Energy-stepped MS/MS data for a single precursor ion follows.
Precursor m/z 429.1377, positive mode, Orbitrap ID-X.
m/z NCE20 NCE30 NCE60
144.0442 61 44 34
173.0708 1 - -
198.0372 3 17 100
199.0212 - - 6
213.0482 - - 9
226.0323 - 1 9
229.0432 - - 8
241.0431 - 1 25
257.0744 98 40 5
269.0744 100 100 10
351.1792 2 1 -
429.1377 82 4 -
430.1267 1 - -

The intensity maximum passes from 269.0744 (C15H13N2OS+) at low energy to 198.0372 (C12H8NS+) at high energy.
Determine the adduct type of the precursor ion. [M+H]+. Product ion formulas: 269.0744 C15H13N2OS+; 257.0744 C14H13N2OS+; 241.0431 C13H9N2OS+; 198.0372 C12H8NS+; 144.0442 C9H6NO+. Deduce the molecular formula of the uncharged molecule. C24H20N4O2S. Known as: N-[(6-ETHYL-5-OXO-5,6-DIHYDROPYRIDO[2,3-B][1,5]BENZOTHIAZEPIN-9-YL)METHYL]-1H-INDOLE-4-CARBOXAMIDE. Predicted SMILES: c12ccc(CNC(=O)c3cccc4[nH]ccc34)cc1Sc1ncccc1C(=O)N2CC.
